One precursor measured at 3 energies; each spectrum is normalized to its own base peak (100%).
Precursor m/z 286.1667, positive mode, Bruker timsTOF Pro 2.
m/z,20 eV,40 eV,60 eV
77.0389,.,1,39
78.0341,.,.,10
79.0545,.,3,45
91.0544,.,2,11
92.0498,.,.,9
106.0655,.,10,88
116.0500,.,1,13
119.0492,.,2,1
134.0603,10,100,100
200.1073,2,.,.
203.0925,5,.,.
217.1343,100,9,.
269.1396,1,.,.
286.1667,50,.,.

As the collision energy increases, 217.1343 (C13H17N2O+) gives way to 134.0603 (C8H8NO+) as the dominant ion.
1. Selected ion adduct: [M+H]+
2. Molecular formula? C15H19N5O
3. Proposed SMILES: NC(=O)c1cccc(CN2CCC(n3cncn3)CC2)c1
4. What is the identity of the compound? 3-{[4-(1H-1,2,4-triazol-1-yl)piperidin-1-yl]methyl}benzamide
